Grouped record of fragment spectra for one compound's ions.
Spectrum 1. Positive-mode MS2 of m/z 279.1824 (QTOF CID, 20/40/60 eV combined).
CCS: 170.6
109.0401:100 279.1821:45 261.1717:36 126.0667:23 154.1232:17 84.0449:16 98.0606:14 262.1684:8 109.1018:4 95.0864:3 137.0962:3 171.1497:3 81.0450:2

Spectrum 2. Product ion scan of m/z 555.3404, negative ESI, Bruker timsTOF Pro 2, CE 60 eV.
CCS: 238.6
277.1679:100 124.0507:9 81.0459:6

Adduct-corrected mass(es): 278.1751 from 279.1824 as [M+H]+; 278.1738 from 555.3404 as [2M-H]-.
FORMULA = C14H22N4O2
FRAGMENTS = from the [M+H]+ precursor, 261.1717 C14H21N4O+, 154.1232 C9H16NO+, 126.0667 C5H8N3O+, 109.0401 C5H5N2O+, 84.0449 C4H6NO+
SMILES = Cc1c[nH]nc1C(=O)NC1CCC(=O)NC1C(C)(C)C
NAME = N-[(2S,3R)-2-tert-butyl-6-oxopiperidin-3-yl]-4-methyl-1H-pyrazole-3-carboxamide
